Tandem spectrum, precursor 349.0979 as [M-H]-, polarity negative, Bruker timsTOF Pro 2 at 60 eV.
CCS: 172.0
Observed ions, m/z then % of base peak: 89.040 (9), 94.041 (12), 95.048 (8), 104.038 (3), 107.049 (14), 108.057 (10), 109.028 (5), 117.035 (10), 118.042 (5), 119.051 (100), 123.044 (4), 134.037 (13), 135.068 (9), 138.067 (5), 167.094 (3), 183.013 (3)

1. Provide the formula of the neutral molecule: C15H18N4O4S
2. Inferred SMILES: COC1CN(S(=O)(=O)c2cccc3c2OCC3)CC1c1c[nH]nn1
